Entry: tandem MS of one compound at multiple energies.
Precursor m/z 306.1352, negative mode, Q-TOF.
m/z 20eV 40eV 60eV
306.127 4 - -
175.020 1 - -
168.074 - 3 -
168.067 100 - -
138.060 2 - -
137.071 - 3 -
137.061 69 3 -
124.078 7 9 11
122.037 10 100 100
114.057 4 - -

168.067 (C8H10NO3-) rules the low-energy spectrum, and 122.037 (C7H6O2-) rules the high-energy one.
Determine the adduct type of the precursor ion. [M-H]-. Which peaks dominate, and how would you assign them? 168.067 C8H10NO3-, 137.061 C8H9O2-, 124.078 C7H10NO-, 122.037 C7H6O2-. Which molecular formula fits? C16H21NO5. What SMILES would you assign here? COc1cc(C)ccc1OCCC(=O)N1CCC(C(=O)O)C1.
